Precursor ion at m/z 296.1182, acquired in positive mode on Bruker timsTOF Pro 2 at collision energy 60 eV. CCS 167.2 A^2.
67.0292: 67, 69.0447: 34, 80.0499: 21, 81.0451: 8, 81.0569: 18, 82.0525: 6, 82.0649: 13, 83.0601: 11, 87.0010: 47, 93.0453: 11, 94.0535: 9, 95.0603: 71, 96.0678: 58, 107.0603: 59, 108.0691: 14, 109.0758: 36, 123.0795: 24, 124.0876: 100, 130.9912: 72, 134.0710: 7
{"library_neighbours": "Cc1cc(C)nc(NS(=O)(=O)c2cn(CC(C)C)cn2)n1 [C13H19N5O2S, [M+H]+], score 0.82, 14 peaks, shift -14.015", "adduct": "[M+H]+", "candidate_formulas": "C12H17N5O2S (+2.1 ppm), C11H22ClN3O2S (-4.1 ppm), C9H15F2N5O4 (+5.8 ppm), C7H17F4N5OS (+6.5 ppm); 28 CHNOPSFCl formulas within 10 ppm", "formula": "C12H17N5O2S", "smiles": "Cc1cc(C)nc(NS(=O)(=O)c2cn(C(C)C)cn2)n1"}
